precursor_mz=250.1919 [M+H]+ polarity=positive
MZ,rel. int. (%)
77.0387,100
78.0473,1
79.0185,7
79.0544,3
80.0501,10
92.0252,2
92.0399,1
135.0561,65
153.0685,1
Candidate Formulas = C14H23N3O (+2.1 ppm), C11H24FN3O2 (-2.5 ppm), C12H28NO2P (-4.6 ppm), C13H28ClNO (-5.3 ppm), C7H20FN9 (+8.2 ppm)
Formula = C14H23N3O
Precursor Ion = C14H24N3O+
Fragments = 135.0561 C7H7N2O+
Groups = amide; pyrazole
Smiles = CCN(C)C(=O)c1cc(C2CC2)nn1C(C)(C)C
Instrument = Bruker timsTOF Pro 2
Collision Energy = 60 eV
Ccs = 230.7
